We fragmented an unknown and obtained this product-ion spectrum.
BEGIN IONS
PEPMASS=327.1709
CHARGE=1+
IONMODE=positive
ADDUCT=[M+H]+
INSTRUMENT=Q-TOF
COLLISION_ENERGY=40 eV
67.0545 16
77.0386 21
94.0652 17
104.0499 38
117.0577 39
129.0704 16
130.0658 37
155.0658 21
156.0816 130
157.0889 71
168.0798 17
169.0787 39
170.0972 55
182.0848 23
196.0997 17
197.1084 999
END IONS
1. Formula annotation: C19H22N2O3
2. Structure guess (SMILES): O=C(OCc1nn(-c2ccccc2)c2c1CCC2)C1(O)CCCC1
